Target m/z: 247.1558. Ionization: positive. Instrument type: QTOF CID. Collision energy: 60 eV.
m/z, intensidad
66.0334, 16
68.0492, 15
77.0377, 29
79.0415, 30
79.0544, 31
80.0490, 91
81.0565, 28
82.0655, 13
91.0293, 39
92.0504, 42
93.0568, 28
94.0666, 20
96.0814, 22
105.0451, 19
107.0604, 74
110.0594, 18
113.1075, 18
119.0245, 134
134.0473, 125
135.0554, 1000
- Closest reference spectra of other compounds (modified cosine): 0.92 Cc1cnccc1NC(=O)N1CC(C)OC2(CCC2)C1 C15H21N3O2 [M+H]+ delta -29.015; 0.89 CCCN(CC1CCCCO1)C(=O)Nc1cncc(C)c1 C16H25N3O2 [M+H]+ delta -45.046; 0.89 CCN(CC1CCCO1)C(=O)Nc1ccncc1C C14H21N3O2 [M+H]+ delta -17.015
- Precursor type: [M+H]+
- Candidate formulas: C13H18N4O (+1.9 ppm), C11H23N2O2P (-4.8 ppm), C8H18F4N4 (+7.2 ppm), C12H22O5 (+7.3 ppm); 7 CHNOPSFCl formulas within 10 ppm
- Predicted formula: C13H18N4O
- What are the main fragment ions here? 135.0554 C7H7N2O+, 134.0473 C7H6N2O+, 119.0245 C6H3N2O+
- Which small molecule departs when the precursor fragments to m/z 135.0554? C6H12N2
- SMILES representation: Cc1cc(NC(=O)N2CC3CCC2CN3)ccn1
